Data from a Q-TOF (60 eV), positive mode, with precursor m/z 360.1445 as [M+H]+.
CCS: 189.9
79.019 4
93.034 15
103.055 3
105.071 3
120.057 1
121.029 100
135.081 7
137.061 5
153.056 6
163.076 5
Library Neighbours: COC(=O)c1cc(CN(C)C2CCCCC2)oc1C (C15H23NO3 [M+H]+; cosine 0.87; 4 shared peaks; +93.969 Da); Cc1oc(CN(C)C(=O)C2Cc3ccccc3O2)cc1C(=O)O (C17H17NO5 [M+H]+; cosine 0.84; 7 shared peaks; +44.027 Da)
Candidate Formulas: C10H23F2N7OS2 (-0.4 ppm), C19H21NO6 (+0.9 ppm), C13H22FN7S2 (+2.8 ppm), C15H20F3N5S (-5.4 ppm), C14H27F2NO3S2 (-7.8 ppm); 69 CHNOPSFCl formulas within 10 ppm
Formula: C19H21NO6
Smiles: c1cc(OC)cc2c1CC(C(=O)NCc1cc(C(=O)OC)c(C)o1)CO2
Name: methyl 5-{[(7-methoxy-3,4-dihydro-2H-1-benzopyran-3-yl)formamido]methyl}-2-methylfuran-3-carboxylate
